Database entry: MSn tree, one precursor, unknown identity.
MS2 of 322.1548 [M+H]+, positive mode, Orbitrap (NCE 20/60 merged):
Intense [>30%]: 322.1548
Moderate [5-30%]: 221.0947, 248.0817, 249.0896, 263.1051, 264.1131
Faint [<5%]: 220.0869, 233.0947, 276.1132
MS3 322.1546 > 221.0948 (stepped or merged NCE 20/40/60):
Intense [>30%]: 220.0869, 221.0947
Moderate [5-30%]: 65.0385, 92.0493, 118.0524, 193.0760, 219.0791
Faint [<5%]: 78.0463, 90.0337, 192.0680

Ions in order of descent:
C19H20N3O2+ -(C5H9O2)-> C14H11N3+
- Assigned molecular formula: C19H19N3O2
- Assigned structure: COc1ccc(-c2cn3c4ccccc4nc3n2CCCO)cc1
- What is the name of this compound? 3-[2-(4-methoxyphenyl)-1H-imidazo[1,2-a]benzimidazol-1-yl]-1-propanol
